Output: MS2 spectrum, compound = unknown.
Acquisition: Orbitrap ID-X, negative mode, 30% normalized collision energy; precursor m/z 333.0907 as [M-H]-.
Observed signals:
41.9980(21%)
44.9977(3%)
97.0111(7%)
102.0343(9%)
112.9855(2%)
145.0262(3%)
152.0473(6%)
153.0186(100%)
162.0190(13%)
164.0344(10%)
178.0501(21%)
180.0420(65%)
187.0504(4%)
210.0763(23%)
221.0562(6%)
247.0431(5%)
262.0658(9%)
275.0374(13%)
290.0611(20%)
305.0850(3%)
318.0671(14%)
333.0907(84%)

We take [M-H]-, so the intact neutral weighs 333.0907 + 1.0073 = 334.0980 Da.
Considering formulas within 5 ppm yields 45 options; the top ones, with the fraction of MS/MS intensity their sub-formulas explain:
C11H19ClN6O2S +0.3 ppm, 95%
C13H16F2N2O6 +1.0 ppm, 88%
C14H20F2N2OS2 -1.6 ppm, 99%
C16H18N2O4S -2.2 ppm, 99%
C8H20ClFN6O3S -3.1 ppm, 90%
Rather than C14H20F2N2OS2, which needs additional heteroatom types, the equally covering C16H18N2O4S is selected (-2.2 ppm, RDBE 9).
Reading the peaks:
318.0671 C15H14N2O4S-, loss of a methyl radical (CH3)
210.0763 C10H12NO4-, loss of C6H5NS
180.0420 C9H8O4-, loss of C7H9N2S
178.0501 C9H8NO3-, loss of C7H9NOS
41.9980 CNO-, loss of C15H17NO3S; cyanate
Which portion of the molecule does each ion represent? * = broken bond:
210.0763 *NC(=O)c1cc(OC)c(OC)c(OC)c1
The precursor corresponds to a C16H18N2O4S species with structure COc1cc(C(=O)NN=Cc2ccsc2C)cc(OC)c1OC.
